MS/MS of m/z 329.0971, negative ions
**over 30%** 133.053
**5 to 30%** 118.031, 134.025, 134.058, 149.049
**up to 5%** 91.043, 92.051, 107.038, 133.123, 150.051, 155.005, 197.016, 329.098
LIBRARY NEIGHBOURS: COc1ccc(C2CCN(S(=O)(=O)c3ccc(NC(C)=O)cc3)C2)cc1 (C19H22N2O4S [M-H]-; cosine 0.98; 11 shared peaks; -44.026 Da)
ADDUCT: [M-H]-
FORMULA: C17H18N2O3S
FRAGMENTS: 133.053 C8H7NO-, 118.031 C7H4NO-
GROUPS: amide, aniline nitrogen, sulfonamide, benzene ring
SMILES: CC(=O)Nc1ccc(S(=O)(=O)N2CCCc3ccccc32)cc1
INSTRUMENT: Bruker timsTOF Pro 2
COLLISION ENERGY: 40 eV
CCS: 180.5
